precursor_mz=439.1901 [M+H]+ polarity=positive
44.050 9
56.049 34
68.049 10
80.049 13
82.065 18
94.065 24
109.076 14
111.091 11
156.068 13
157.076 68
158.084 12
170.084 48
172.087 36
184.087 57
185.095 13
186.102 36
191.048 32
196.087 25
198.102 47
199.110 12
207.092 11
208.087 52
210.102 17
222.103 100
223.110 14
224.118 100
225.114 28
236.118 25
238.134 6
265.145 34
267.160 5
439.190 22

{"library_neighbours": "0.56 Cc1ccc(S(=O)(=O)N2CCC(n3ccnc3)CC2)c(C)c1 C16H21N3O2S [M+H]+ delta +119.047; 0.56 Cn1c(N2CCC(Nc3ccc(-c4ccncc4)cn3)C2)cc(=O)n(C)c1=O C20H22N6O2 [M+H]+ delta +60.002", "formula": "C22H26N6O2S", "fragments": "224.118 C14H14N3+, 222.103 C14H12N3+, 157.076 C10H9N2+", "smiles": "CCn1cc(S(=O)(=O)N2CC3CN(c4ccc(-c5ccccc5)nn4)CC3C2)nc1C", "instrument": "Orbitrap ID-X", "collision_energy": "NCE 60"}
